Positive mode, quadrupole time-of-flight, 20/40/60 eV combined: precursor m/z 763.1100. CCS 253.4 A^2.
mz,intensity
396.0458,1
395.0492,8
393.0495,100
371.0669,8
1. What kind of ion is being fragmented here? [2M+Na]+
2. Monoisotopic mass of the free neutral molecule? 370.0599
3. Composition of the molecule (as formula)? C16H13F3N2O3S
